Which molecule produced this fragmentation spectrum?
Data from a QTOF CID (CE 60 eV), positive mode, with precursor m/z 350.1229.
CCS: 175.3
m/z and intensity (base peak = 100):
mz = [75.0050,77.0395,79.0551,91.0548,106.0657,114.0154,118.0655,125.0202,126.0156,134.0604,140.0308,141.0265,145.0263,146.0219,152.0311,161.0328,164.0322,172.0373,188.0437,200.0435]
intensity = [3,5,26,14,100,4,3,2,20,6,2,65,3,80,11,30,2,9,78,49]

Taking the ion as [M+H]+, the neutral mass is 350.1229 - 1.0073 = 349.1156 Da.
Within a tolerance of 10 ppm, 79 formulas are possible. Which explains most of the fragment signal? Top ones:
C11H20N5O6P +1.4 ppm, 100%
C13H15F4N5O2 -1.6 ppm, 100%
C16H14F3N5O +1.7 ppm, 100%
C12H16N9O2P -2.4 ppm, 100%
In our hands C16H14F3N5O and C11H20N5O6P covered the product ions equally; we went with C16H14F3N5O (+1.7 ppm, RDBE 11).
Annotated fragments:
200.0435 C8H5F3N3+, loss of C8H10N2O
188.0437 C7H5F3N3+, loss of C9H10N2O
134.0604 C8H8NO+, loss of C8H7F3N4
106.0657 C7H8N+, loss of C9H7F3N4O
91.0548 C7H7+, loss of C9H8F3N5O; benzyl/tropylium
Substructures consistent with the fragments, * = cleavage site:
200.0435 *Cc1nnc2ccc(C(F)(F)F)cn12
188.0437 *c1nnc2ccc(C(F)(F)F)cn12
134.0604 *C(C(N)=O)c1ccccc1
106.0657 *NC(*)c1ccccc1
Solution: 2-phenyl-2-({[6-(trifluoromethyl)-[1,2,4]triazolo[4,3-a]pyridin-3-yl]methyl}amino)acetamide (C16H14F3N5O), SMILES NC(=O)C(NCc1nnc2ccc(C(F)(F)F)cn12)c1ccccc1.
